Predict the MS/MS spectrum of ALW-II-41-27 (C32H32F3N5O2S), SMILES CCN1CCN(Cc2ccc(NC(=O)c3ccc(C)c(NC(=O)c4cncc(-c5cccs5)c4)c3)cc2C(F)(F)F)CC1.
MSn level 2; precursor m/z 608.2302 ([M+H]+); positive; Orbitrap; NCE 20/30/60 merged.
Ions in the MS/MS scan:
DOMINANT | 115.123	188.017	321.069
INTERMEDIATE | 72.081	113.107	291.060	293.075	494.115
MINOR | 178.033	259.087	277.044	278.059
